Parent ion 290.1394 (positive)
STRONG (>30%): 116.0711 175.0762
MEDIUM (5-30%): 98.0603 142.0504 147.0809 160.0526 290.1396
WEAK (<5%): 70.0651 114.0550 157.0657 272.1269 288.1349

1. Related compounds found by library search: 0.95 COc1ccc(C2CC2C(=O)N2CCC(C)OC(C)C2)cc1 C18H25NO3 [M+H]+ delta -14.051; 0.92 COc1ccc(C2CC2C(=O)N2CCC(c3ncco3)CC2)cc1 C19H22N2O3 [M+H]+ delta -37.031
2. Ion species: [M+H]+
3. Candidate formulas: C9H16F5N5 (-1.6 ppm), C16H19NO4 (+2.5 ppm), C14H24FNS2 (-4.5 ppm), C17H20FNS (+7.2 ppm), C13H23NO4S (-9.2 ppm); 22 CHNOPSFCl formulas within 10 ppm
4. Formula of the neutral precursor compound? C16H19NO4
5. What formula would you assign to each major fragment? 175.0762 C11H11O2+; 160.0526 C10H8O2+; 147.0809 C10H11O+; 116.0711 C5H10NO2+; 98.0603 C5H8NO+
6. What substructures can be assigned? carboxylic acid; amide; methoxy; benzene ring; pyrrolidine
7. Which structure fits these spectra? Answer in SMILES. COc1cccc(C2CC2C(=O)N2CCC(C(=O)O)C2)c1
8. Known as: 1-[2-(3-methoxyphenyl)cyclopropanecarbonyl]pyrrolidine-3-carboxylic acid
9. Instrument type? Bruker timsTOF Pro 2
10. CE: 20 eV
11. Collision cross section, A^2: 171.6
